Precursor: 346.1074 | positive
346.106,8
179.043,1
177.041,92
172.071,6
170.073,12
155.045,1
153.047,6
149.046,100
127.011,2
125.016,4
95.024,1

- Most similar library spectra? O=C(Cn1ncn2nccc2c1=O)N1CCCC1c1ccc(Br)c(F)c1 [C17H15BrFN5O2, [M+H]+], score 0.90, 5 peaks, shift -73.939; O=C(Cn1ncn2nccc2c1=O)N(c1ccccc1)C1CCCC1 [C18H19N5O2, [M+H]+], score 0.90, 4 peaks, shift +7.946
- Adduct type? [M+H]+
- Molecular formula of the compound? C16H16ClN5O2
- Composition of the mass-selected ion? C16H17ClN5O2+
- Structure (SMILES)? CC(Cc1cccc(Cl)c1)NC(=O)Cn1ncn2nccc2c1=O
- Identify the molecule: N-[1-(3-chlorophenyl)propan-2-yl]-2-{4-oxo-4H,5H-pyrazolo[1,5-d][1,2,4]triazin-5-yl}acetamide
- Instrument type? Bruker timsTOF Pro 2
- Energy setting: 20 eV
- Collision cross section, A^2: 169.2
